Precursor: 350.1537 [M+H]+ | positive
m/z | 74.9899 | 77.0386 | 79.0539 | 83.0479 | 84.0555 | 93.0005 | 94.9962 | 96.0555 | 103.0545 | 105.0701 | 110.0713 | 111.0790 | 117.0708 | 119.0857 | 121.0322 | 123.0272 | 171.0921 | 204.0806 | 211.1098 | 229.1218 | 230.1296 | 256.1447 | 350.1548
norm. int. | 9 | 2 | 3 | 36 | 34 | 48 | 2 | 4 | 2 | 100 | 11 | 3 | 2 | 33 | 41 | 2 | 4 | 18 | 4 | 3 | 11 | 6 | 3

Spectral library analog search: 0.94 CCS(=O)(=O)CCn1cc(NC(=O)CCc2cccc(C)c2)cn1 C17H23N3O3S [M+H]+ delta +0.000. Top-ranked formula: C17H23N3O3S. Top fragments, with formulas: 230.1296 C13H16N3O+; 121.0322 C4H9O2S+; 119.0857 C9H11+; 110.0713 C5H8N3+; 105.0701 C8H9+; 93.0005 C2H5O2S+; 84.0555 C3H6N3+; 74.9899 C2H3OS+. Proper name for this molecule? N-{1-[2-(ethanesulfonyl)ethyl]-1H-pyrazol-4-yl}-3-(4-methylphenyl)propanamide. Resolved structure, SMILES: CCS(=O)(=O)CCn1cc(NC(=O)CCc2ccc(C)cc2)cn1. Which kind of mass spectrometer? Bruker timsTOF Pro 2. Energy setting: 40 eV. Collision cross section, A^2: 186.2.
